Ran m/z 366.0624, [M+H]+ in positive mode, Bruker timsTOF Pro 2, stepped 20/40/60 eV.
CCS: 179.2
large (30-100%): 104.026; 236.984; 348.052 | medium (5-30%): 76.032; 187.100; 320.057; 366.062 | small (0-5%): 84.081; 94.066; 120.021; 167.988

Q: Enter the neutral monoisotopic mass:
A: 365.0545
Q: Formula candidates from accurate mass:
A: C14H14F3NO5S (+1.8 ppm), C15H15F4NOS2 (+5.5 ppm), C11H12N9O2PS (-5.8 ppm); 131 CHNOPSFCl formulas within 10 ppm
Q: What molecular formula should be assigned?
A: C14H14F3NO5S
Q: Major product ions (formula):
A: 348.052 C14H13F3NO4S+; 320.057 C13H13F3NO3S+; 236.984 C8H4F3O3S+; 187.100 C12H13NO+
Q: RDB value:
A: 7
Q: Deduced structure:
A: O=C(O)C1CCCN(C(=O)c2ccc(S(=O)(=O)C(F)(F)F)cc2)C1
